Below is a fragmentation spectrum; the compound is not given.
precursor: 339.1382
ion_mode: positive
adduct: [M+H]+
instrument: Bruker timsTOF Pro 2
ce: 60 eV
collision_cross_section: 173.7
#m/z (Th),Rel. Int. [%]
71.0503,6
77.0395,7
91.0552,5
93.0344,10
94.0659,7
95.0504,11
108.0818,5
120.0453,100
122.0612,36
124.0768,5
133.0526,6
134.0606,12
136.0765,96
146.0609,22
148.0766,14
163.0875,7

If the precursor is [M+H]+, then M = 339.1382 - 1.0073 = 338.1309 Da.
Taking C16H22N2O4S from the 68 candidates at 10 ppm (+2.6 ppm error, RDBE 7).
Top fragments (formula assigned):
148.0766 C9H10NO+, loss of C7H13NO3S
146.0609 C9H8NO+, loss of C7H15NO3S
136.0765 C8H10NO+, loss of C8H13NO3S
134.0606 C8H8NO+, loss of C8H15NO3S
122.0612 C7H8NO+, loss of C9H15NO3S
120.0453 C7H6NO+, loss of C9H17NO3S
95.0504 C6H7O+, loss of C10H16N2O3S
Q: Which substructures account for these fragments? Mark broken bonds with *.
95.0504 *c1ccccc1O
The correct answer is 2-[4-(1-methanesulfonylcyclobutanecarbonyl)piperazin-1-yl]phenol, C16H22N2O4S, SMILES CS(=O)(=O)C1(C(=O)N2CCN(c3ccccc3O)CC2)CCC1.
